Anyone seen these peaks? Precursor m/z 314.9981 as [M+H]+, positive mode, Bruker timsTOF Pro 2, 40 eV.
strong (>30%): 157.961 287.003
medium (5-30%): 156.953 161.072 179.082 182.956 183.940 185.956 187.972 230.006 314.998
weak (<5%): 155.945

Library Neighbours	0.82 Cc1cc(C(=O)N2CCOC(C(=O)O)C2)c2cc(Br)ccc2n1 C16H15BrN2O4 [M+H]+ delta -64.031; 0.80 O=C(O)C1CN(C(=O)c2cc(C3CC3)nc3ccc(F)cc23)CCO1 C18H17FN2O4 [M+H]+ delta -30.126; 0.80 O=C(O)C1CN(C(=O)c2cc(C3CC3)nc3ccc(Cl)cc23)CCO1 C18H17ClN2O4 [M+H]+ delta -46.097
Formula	C11H11BrN2O4
Smiles	c1(C(=O)N2CCOC(C(=O)O)C2)ccncc1Br
